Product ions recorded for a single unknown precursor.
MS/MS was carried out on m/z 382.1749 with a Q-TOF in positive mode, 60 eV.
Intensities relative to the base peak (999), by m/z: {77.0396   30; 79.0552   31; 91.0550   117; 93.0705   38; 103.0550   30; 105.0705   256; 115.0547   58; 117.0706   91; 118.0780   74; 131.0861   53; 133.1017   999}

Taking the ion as [M+H]+, the neutral mass is 382.1749 - 1.0073 = 381.1676 Da.
The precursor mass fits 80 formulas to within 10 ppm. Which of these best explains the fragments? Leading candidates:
C19H22F3N3O2 +3.2 ppm, 100%
C21H23N3O4 -3.2 ppm, 100%
C17H19N9O2 +3.8 ppm, 100%
No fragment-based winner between C19H22F3N3O2 and C21H23N3O4; C19H22F3N3O2 is assigned (+3.2 ppm, RDBE 9).
Taking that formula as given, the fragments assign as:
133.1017 C10H13+, loss of C9H10F3N3O2
115.0547 C9H7+, loss of C10H16F3N3O2
Which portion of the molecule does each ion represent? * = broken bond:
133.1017 *Cc1c(C)cc(C)cc1C
Everything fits Cc1cc(C)c(CC(C(=O)Nc2cc(C(N)=O)n(C)c2)C(F)(F)F)c(C)c1, a C19H22F3N3O2 molecule.
